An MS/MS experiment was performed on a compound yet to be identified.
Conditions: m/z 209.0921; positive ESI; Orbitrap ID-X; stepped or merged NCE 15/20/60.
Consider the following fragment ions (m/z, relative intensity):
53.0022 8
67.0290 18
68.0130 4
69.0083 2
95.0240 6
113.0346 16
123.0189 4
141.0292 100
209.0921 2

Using [M+H]+, the arithmetic 209.0921 - 1.0073 gives 208.0848 Da for M.
Tolerance 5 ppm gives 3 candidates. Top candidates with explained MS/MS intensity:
C10H12N2O3 +0.2 ppm, 100%
C8H14F2N2S +1.2 ppm, 74%
C5H13ClN6O +4.3 ppm, 0%
Discriminating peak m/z 113.0346: C10H12N2O3 explains as C4H5N2O2+; C8H14F2N2S has no candidate.
Top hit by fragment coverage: C10H12N2O3 [+0.2 ppm, RDBE 6]
Fragment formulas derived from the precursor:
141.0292 C5H5N2O3+, loss of C5H8
123.0189 C5H3N2O2+, loss of C5H10O
113.0346 C4H5N2O2+, loss of C6H8O
95.0240 C4H3N2O+, loss of C6H10O2
67.0290 C3H3N2+, loss of C7H10O3
The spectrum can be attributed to 6-(Cyclopentyloxy)pyridazine-3-carboxylic acid, C10H12N2O3, O=C(O)c1ccc(OC2CCCC2)nn1.
